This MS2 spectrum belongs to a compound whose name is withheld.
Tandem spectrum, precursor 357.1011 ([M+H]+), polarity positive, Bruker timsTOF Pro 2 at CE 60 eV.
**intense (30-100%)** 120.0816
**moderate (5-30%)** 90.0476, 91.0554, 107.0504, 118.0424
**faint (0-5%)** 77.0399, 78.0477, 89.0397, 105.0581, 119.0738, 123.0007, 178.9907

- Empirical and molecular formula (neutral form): C19H17ClN2O3
- Canonical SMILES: c1(CN(C)C(=O)c2cc3cc(Cl)ccc3o2)ccc(C(=O)NC)cc1
